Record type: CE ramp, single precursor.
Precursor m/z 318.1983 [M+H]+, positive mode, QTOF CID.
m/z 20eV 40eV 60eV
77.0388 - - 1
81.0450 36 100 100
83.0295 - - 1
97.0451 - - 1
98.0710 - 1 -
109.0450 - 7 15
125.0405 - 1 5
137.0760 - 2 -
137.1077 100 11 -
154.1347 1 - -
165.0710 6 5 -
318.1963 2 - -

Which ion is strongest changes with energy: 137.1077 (C8H13N2+) at the low end, 81.0450 (C4H5N2+) at the high end.
FORMULA: C18H24FN3O
SMILES: CC(C)(C)n1cc(CNC2CCCOc3ccc(F)cc32)cn1
